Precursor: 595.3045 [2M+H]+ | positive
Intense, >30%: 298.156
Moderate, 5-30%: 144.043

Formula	C17H19N3O2
Fragments	298.156 C17H20N3O2+, 144.043 C9H6NO+
Groups	amide, lactam, benzene ring, indole
Smiles	O=C1CCC(NC(=O)c2ccc3cc[nH]c3c2)C2(CCC2)N1
Instrument	Bruker timsTOF Pro 2
Collision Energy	20 eV
Ccs	242.2
